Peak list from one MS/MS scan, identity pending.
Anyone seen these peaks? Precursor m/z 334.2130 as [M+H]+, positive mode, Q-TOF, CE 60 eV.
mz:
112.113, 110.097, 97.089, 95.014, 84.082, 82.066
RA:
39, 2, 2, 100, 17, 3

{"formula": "C18H27N3O3", "smiles": "CCN1CCC(N(C(=O)C(C)NC(=O)c2ccoc2)C2CC2)CC1"}
